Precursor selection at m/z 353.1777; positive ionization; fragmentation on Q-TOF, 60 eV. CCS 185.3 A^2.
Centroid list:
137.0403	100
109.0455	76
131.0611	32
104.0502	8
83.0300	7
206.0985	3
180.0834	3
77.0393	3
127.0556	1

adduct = [M+H]+
precursor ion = C20H22FN4O+
fragments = 206.0985 C12H13FNO+, 137.0403 C8H6FO+, 109.0455 C7H6F+
formula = C20H21FN4O
smiles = Cc1cc(F)cc(C(=O)N2CCN(Cc3nc4ccccc4[nH]3)CC2)c1
name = 2-{[4-(3-fluoro-5-methylbenzoyl)piperazin-1-yl]methyl}-1H-1,3-benzodiazole
